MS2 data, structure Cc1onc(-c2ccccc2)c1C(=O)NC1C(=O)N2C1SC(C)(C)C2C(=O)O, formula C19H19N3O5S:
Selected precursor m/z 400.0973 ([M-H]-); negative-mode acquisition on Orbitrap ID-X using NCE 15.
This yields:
259.0534	100	C13H11N2O2S-
356.1060	8	C18H18N3O3S-
